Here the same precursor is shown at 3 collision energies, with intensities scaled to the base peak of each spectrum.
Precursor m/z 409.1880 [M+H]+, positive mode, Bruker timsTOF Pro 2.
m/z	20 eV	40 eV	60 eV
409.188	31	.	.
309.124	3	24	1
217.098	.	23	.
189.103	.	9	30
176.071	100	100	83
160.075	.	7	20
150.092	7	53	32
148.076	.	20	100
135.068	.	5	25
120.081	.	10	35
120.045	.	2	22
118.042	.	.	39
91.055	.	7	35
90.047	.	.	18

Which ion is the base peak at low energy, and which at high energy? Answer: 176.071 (C10H10NO2+) and 148.076 (C9H10NO+), respectively.
Top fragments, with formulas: 309.124 C18H17N2O3+; 217.098 C12H13N2O2+; 189.103 C11H13N2O+; 176.071 C10H10NO2+; 160.075 C10H10NO+; 150.092 C9H12NO+; 148.076 C9H10NO+; 120.081 C8H10N+. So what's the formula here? C22H24N4O4. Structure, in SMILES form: CN1CCOc2ccc(C(=O)NCc3ccc(C(=O)N4CCNC(=O)C4)cc3)cc21.
